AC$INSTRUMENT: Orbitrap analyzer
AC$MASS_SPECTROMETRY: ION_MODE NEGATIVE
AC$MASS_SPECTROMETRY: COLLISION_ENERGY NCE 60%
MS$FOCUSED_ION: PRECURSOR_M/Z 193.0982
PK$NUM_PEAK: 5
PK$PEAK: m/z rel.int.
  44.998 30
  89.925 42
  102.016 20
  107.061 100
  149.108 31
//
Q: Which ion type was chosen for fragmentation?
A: [M-H]-
Q: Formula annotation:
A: C10H14N2O2
Q: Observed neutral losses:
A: CO2 (carbon dioxide) to 149.108
Q: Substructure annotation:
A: carboxylic acid; imidazole
Q: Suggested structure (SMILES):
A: Cc1cn2c(n1)C(C)CC(C(=O)O)C2
